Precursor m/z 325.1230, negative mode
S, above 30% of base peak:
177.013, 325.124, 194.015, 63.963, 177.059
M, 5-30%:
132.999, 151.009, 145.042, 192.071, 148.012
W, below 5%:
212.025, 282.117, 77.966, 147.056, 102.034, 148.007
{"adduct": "[M-H]-", "neutral_mass": "326.1300", "candidate_formulas": "C15H22N2O4S (+0.8 ppm), C10H17F3N6O3 (-3.5 ppm), C9H23N6O3PS (+3.9 ppm), C17H23ClO4 (+5.5 ppm); 53 CHNOPSFCl formulas within 10 ppm", "formula": "C15H22N2O4S", "fragments": "282.117 C14H20NO3S-, 212.025 C8H8N2O3S-, 194.015 C8H6N2O2S-, 192.071 C7H14NO3S-, 177.059 C7H13O3S-, 147.056 C8H7N2O-, 77.966 NO2S-, 63.963 O2S-", "smiles": "CC1(CS(=O)(=O)NCc2cccc(C(N)=O)c2)CCOCC1", "instrument": "Bruker timsTOF Pro 2", "collision_energy": "40 eV", "ccs": "178.4"}
